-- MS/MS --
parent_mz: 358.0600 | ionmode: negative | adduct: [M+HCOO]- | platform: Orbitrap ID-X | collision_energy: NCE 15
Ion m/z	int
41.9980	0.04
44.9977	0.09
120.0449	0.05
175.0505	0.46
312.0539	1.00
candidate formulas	C16H12ClN3O2 (0.0 ppm), C7H13F5N3O3P (+1.0 ppm), C13H16Cl2F3N (+1.9 ppm), C10H12F4N3O2P (+4.7 ppm); 29 CHNOPSFCl formulas within 5 ppm
formula	C16H12ClN3O2
precursor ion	C17H13ClN3O4-
fragments	312.0539 C16H11ClN3O2-; 120.0449 C7H6NO-; 41.9980 CNO-
smiles	O=C(NCc1nc(-c2ccc(Cl)cc2)no1)c1ccccc1
